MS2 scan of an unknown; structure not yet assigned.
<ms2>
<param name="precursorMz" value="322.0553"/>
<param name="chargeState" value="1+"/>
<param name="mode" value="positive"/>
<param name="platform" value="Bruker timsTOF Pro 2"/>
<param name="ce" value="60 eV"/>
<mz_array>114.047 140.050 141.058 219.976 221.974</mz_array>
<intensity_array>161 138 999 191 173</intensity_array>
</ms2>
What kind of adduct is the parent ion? [M+H]+. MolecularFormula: C14H16BrN3O. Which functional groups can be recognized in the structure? amide; tertiary amine; benzene ring; pyridine; aryl bromide. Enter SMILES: CNC(=O)CN(C)Cc1cc(Br)cc2cccnc12.
